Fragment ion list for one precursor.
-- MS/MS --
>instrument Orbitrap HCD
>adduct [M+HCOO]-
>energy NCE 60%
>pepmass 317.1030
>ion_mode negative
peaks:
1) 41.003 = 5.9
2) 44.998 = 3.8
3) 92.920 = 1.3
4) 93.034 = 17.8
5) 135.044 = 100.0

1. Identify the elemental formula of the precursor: C17H17O6-
2. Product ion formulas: 41.003 C2HO-
3. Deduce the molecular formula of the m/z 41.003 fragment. C2HO-
4. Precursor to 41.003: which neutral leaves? C15H16O5
5. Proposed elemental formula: C16H16O4
6. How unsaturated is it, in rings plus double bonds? 9
7. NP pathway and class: Shikimates and Phenylpropanoids > Flavonoids
8. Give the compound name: Loureirin C
9. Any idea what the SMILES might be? c1(OC)cc(O)ccc1CCC(=O)c1ccc(O)cc1
